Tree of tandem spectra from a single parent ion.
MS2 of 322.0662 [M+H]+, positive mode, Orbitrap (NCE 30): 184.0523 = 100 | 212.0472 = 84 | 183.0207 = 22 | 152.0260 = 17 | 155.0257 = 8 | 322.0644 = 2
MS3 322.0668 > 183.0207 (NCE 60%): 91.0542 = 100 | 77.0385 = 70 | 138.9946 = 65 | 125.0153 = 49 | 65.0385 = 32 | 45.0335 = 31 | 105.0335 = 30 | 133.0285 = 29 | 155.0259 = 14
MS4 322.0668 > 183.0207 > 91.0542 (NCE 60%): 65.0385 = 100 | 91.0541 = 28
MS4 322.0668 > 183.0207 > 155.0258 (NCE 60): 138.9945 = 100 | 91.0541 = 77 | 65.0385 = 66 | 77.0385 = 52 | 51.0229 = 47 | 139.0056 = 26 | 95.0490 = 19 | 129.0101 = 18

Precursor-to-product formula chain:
C16H17ClNO2S+ -(C7H9NS)-> C9H8ClO2+ -(C2HClO2)-> C7H7+
C16H17ClNO2S+ -(C7H9NS)-> C9H8ClO2+ -(CO)-> C8H8ClO+
Question: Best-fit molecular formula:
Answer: C16H16ClNO2S
Question: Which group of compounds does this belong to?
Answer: Carboxylic acids and derivatives / Amino acids, peptides, and analogues
Question: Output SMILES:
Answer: c1cccc(C(C(=O)OC)N2CCc3ccsc3C2)c1Cl
